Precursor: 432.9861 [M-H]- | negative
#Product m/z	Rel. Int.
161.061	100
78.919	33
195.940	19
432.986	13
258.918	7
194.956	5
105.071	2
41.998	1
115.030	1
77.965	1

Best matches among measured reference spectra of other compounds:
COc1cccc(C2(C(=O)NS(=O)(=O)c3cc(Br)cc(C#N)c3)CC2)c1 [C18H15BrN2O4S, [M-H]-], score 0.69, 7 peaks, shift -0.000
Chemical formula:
C18H15BrN2O4S
Parent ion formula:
C18H14BrN2O4S-
Elucidated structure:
Cc1cc2c(cc1C)C(C(=O)NS(=O)(=O)c1cc(Br)cc(C#N)c1)CO2
Instrument:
Orbitrap ID-X, MSn scans merged into one pseudo-MS2
CE:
NCE 20/40/45/60 merged
